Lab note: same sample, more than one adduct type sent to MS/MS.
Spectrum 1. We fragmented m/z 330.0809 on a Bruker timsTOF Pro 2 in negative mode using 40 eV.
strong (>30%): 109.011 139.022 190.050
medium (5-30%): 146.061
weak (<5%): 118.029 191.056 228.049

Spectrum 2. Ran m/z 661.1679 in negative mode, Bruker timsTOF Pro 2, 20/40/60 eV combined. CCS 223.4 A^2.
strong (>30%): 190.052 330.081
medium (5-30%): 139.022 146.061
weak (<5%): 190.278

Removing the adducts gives 331.0882 from 330.0809 as [M-H]-; 331.0876 from 661.1679 as [2M-H]-.
{"formula": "C17H17NO4S", "fragments": "from the [2M-H]- precursor, 330.081 C17H16NO4S-; 190.052 C10H8NO3-; 146.061 C9H8NO-; 139.022 C7H7OS-", "smiles": "O=C(O)CCc1ccc(NC(=O)c2cc3c(s2)CCOC3)cc1"}
